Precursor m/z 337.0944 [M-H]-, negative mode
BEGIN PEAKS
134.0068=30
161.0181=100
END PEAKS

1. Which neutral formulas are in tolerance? C15H22ClF2O2P (+0.8 ppm), C15H16F2N4OS (+1.1 ppm), C14H15FN4O5 (-2.9 ppm), C17H19FO4S (+8.5 ppm); 84 CHNOPSFCl formulas within 10 ppm
2. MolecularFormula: C15H16F2N4OS
3. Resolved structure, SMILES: O=C(NCc1nc(-c2ccncc2)cs1)N1CCCC1C(F)F
4. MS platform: Bruker timsTOF Pro 2
5. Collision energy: 40 eV
6. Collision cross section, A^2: 180.8
